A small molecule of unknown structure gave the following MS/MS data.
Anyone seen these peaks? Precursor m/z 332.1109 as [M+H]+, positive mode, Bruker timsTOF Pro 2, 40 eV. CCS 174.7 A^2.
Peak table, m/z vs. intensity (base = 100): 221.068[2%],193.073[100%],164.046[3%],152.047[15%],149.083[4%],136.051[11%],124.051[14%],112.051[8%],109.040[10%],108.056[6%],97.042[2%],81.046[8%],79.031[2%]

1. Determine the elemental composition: C13H13N7O4
2. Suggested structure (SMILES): Cn1c(=O)c2c(ncn2CC(=O)Nc2ccc(O)nn2)n(C)c1=O
3. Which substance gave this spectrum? 2-(1,3-dimethyl-2,6-dioxo-2,3,6,7-tetrahydro-1H-purin-7-yl)-N-(6-hydroxypyridazin-3-yl)acetamide
